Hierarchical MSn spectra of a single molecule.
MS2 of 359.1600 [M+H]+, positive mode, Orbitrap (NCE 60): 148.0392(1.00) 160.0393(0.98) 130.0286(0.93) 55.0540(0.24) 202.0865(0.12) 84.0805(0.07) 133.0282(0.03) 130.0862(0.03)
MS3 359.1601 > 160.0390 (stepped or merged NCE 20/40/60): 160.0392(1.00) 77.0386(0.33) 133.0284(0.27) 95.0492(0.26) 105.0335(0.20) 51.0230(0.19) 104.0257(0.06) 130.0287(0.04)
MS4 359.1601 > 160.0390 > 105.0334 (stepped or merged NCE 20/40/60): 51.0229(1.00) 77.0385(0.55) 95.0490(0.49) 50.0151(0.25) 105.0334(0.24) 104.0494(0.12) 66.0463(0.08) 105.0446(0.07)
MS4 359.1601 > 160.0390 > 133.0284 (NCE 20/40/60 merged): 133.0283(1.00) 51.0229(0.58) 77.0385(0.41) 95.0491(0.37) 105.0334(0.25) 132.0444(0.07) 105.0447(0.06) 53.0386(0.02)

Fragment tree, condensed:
C19H23N2O5+ -(C10H17NO3)-> C9H6NO2+ -(C2HNO)-> C7H5O+
C19H23N2O5+ -(C10H17NO3)-> C9H6NO2+ -(CHN)-> C8H5O2+
{"formula": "C19H22N2O5", "smiles": "CC(C)C(C(=O)N1CCC(C)(C(=O)O)C1)N1C(=O)c2ccccc2C1=O"}
